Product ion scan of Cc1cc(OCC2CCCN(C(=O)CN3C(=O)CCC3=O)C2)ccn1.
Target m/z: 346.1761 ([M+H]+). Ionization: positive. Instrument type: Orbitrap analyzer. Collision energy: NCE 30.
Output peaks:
237.123	100	C12H17N2O3+
98.096	44	C6H12N+
140.034	12	C6H6NO3+
81.069	9	C6H9+
112.039	7	C5H6NO2+
110.060	6	C6H8NO+
346.176	4	C18H24N3O4+
44.049	2	C2H6N+
